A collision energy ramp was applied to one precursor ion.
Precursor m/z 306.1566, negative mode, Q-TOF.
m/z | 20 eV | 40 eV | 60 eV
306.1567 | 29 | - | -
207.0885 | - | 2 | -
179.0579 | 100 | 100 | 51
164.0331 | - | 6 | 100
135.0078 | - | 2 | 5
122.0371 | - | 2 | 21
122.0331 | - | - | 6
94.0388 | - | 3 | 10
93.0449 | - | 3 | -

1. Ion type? [M-H]-
2. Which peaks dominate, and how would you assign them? 179.0579 C7H7N4O2-
3. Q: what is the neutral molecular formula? C14H21N5O3
4. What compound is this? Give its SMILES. CC(C(=O)NC(C)(C)C)n1cnc2c1c(=O)n(C)c(=O)n2C
